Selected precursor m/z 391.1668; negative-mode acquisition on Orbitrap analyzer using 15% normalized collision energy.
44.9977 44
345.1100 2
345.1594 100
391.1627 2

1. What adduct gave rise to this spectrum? [M+HCOO]-
2. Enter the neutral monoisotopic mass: 346.1681
3. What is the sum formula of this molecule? C22H22N2O2
4. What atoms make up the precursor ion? C23H23N2O4-
5. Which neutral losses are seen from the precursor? CH2O2 (formic acid from the adduct) to 345.1594
6. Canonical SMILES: CC(=O)Nc1ccc(C)c(C(=O)NC(C)c2cccc3ccccc23)c1
7. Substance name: PLpro inhibitor
